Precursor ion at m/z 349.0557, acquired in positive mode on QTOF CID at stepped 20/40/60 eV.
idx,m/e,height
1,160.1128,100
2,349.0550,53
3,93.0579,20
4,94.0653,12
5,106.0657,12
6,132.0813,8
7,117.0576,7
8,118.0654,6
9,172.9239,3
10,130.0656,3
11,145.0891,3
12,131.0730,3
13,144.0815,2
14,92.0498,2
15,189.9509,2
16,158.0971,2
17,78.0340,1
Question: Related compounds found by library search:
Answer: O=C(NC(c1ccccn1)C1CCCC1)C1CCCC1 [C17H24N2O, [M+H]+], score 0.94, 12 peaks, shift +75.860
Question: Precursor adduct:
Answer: [M+H]+
Question: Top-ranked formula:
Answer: C16H17BrN2O2
Question: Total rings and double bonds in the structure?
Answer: 9
Question: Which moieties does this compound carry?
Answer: amide, pyridine, furan, aryl bromide
Question: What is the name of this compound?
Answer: 5-bromo-N-[cyclopentyl(pyridin-2-yl)methyl]furan-2-carboxamide
Question: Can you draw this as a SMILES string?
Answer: O=C(NC(c1ccccn1)C1CCCC1)c1ccc(Br)o1
